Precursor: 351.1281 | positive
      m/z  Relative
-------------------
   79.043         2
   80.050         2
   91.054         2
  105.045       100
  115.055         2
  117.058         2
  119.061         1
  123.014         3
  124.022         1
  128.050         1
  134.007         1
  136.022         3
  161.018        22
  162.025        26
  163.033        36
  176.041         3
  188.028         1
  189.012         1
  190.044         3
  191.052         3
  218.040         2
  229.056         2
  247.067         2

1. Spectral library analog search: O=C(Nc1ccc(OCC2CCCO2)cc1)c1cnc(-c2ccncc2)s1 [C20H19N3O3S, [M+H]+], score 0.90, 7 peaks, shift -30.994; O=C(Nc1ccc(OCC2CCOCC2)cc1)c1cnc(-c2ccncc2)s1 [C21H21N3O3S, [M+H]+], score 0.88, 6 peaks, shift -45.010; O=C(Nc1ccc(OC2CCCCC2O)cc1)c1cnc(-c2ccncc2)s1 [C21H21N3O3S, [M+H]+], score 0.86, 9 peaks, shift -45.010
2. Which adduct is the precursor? [M+H]+
3. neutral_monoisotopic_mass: 350.1201
4. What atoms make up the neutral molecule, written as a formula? C19H18N4OS
5. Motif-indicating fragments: 91.054 = benzyl/tropylium
6. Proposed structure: NC1CN(C(=O)c2cnc(-c3ccncc3)s2)CC1c1ccccc1
7. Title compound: (3S,4R)-4-phenyl-1-[2-(pyridin-4-yl)-1,3-thiazole-5-carbonyl]pyrrolidin-3-amine
8. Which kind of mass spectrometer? Bruker timsTOF Pro 2
9. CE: 60 eV
10. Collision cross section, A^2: 195.4
